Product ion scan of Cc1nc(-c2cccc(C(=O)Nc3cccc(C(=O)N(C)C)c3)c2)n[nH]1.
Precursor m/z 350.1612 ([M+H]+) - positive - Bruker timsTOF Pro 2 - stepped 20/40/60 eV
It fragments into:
90.0344 | 0.03,
117.0454 | 0.04,
158.0720 | 0.38,
186.0670 | 0.52,
218.0719 | 0.02,
219.0561 | 0.03,
235.0744 | 0.05,
236.0818 | 0.02,
259.0983 | 0.03,
275.0933 | 0.13,
277.1093 | 0.09,
305.1045 | 1.00,
350.1618 | 0.33
